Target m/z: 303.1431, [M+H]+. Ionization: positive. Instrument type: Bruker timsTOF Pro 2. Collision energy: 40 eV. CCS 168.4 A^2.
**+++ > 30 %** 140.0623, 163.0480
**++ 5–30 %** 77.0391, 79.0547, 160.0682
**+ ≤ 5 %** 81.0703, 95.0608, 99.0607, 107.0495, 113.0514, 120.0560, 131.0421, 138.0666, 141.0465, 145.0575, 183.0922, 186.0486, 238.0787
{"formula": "C13H17F3N4O", "smiles": "Cn1ncc(C(F)(F)F)c1CNC(=O)C1CC(N)C2CC12"}
